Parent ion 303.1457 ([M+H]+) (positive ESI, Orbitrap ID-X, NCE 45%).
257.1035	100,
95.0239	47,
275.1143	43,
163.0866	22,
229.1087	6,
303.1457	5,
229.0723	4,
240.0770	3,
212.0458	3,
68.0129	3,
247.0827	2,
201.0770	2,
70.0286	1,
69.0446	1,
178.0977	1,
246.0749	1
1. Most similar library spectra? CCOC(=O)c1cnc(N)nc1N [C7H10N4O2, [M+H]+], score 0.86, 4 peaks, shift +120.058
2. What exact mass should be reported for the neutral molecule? 302.1379
3. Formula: C15H18N4O3
4. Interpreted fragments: 275.1143 C13H15N4O3+, 257.1035 C13H13N4O2+, 229.1087 C12H13N4O+
5. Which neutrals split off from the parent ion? C2H4 (ethylene) to 275.1143, C2H6O (ethanol) to 257.1035
6. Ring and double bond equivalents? 9
7. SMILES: O(CC)C(=O)c1cnc(Nc2ccc(OCC)cc2)nc1N
8. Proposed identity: ethyl 4-amino-2-(4-ethoxyanilino)-5-pyrimidinecarboxylate
